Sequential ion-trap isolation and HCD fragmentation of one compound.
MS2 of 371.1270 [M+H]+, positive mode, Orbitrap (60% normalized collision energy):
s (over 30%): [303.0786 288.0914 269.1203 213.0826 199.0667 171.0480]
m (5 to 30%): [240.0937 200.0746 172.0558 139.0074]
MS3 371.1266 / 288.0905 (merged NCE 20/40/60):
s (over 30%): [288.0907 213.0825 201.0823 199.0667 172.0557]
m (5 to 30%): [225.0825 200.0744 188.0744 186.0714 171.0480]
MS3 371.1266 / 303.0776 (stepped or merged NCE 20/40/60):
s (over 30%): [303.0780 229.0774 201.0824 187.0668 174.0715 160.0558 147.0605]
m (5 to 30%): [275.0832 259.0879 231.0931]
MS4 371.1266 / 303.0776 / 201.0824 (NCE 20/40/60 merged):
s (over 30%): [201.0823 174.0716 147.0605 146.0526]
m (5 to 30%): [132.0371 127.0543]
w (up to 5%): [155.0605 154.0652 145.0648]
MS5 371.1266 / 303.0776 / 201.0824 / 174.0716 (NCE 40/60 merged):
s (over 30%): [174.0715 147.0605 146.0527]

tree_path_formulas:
C17H16FN6O3+, minus CH8O3 gives C16H8FN6+
Question: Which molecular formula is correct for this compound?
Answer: C17H15FN6O3
Question: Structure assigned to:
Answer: Tedizolid
Question: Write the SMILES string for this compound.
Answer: Cn1nnc(-c2ccc(-c3ccc(N4CC(CO)OC4=O)cc3F)cn2)n1
